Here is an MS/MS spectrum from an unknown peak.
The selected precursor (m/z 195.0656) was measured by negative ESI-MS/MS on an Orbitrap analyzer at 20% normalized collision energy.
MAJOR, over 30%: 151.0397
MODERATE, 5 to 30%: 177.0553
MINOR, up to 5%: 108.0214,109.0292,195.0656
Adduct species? [M-H]-. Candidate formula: C10H12O4. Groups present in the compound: ketone; phenol; alcohol; benzene ring. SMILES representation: CC(O)CC(=O)c1cc(O)ccc1O.
